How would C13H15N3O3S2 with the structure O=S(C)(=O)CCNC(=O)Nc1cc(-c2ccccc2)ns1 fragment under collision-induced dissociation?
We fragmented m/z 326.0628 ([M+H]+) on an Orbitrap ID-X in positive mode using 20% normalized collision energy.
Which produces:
124.043:381|177.048:69|203.027:999|326.063:288
